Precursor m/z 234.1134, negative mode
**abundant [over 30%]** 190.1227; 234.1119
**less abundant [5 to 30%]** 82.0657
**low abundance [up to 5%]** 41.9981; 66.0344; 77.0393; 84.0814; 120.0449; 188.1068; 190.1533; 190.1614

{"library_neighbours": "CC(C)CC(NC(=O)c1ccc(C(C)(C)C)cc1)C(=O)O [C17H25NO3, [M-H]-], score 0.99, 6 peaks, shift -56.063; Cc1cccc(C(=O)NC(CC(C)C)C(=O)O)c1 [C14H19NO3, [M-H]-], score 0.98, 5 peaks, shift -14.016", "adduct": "[M-H]-", "formula": "C13H17NO3", "fragments": "82.0657 C5H8N-", "class": "Organic acids and derivatives > Carboxylic acids and derivatives > Amino acids, peptides, and analogues", "groups": "carboxylic acid, amide, benzene ring", "smiles": "CC(C)CC(NC(=O)c1ccccc1)C(=O)O", "name": "Benzoyl-dl-leucine", "instrument": "Orbitrap ID-X, MSn scans merged into one pseudo-MS2", "collision_energy": "merged NCE 20/30/40/60"}
